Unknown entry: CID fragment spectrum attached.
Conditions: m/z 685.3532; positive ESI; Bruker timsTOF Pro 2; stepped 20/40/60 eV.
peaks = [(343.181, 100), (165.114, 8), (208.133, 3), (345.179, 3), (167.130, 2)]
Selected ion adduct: [2M+H]+. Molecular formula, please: C15H26N4O3S. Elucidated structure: CC(C)CCS(=O)(=O)CC(=O)N1CCn2c(nnc2C(C)C)C1.
